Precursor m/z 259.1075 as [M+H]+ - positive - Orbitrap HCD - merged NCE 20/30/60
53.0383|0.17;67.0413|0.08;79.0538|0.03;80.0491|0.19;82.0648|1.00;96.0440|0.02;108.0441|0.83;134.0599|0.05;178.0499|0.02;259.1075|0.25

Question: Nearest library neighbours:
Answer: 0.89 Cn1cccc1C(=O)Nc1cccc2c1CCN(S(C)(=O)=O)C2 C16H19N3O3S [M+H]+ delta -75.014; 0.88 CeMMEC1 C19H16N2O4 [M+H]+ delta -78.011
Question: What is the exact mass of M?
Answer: 258.1004
Question: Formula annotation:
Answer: C14H14N2O3
Question: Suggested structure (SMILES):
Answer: Cc1cc(NC(=O)c2cccn2C)ccc1C(=O)O
